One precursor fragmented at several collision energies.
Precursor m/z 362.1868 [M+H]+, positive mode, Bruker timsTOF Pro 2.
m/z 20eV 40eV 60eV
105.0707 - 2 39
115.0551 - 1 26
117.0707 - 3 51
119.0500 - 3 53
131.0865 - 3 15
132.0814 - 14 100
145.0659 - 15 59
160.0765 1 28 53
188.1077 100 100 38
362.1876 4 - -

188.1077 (C12H14NO+) is most intense at low collision energy but is overtaken by 132.0814 (C9H10N+) at high collision energy.
1. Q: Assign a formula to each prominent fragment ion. 188.1077 C12H14NO+, 160.0765 C10H10NO+, 145.0659 C10H9O+, 132.0814 C9H10N+, 131.0865 C10H11+, 119.0500 C8H7O+, 117.0707 C9H9+, 115.0551 C9H7+
2. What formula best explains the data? C22H23N3O2
3. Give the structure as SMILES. c1(CN2CCC3(C2)OCc2ccccc23)nc(-c2ccc(CC)cc2)no1
